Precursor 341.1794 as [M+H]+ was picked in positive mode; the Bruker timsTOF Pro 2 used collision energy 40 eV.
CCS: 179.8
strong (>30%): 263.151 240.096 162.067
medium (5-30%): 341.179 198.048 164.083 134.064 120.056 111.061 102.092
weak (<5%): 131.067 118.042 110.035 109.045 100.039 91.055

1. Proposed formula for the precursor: C16H23F2N4O2+
2. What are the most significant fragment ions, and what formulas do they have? 263.151 C13H19N4O2+; 240.096 C11H12F2N3O+; 198.048 C8H6F2N3O+; 162.067 C8H8N3O+; 102.092 C5H12NO+
3. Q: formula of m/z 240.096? C11H12F2N3O+
4. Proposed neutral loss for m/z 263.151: C3H4F2
5. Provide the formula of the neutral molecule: C16H22F2N4O2
6. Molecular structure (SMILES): COC1CCN(C(=O)c2cnn3c2NC(C2CC2)CC3C(F)F)C1
